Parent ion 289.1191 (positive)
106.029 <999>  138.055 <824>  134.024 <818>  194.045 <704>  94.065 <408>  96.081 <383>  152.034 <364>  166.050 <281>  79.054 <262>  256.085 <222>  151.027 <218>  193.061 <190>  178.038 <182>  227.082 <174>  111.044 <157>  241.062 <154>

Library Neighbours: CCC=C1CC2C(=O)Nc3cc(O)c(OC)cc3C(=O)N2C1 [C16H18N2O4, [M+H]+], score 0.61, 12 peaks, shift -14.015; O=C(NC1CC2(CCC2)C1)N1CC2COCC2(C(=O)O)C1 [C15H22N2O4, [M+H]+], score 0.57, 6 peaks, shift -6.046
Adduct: [M+H]+
Formula: C15H16N2O4
Precursor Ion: C15H17N2O4+
Fragments: 138.055 C7H8NO2+; 134.024 C7H4NO2+; 106.029 C6H4NO+
Np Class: Alkaloids / Anthranilic acid alkaloids
Name: Oxotomaymycin
Smiles: N12CC(=CC)CC1C(=O)Nc1cc(O)c(OC)cc1C2=O
Reported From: Streptomyces achromogenes
Instrument: Orbitrap ID-X
Collision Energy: 60% (normalized)
